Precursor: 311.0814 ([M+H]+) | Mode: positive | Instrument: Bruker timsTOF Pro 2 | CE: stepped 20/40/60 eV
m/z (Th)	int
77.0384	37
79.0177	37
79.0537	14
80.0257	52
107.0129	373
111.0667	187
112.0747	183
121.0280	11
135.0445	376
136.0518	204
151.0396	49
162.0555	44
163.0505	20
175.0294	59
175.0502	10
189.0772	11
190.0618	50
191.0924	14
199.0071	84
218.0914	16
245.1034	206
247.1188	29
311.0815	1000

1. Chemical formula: C12H14N4O4S
2. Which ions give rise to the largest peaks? 135.0445 C8H7O2+, 111.0667 C4H7N4+, 107.0129 C6H3O2+, 80.0257 C3H2N3+, 77.0384 C6H5+
3. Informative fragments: 77.0384 = phenyl
4. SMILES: CCc1n[nH]c(NS(=O)(=O)c2ccc3c(c2)OCCO3)n1
5. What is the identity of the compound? N-(3-ethyl-1H-1,2,4-triazol-5-yl)-2,3-dihydro-1,4-benzodioxine-6-sulfonamide
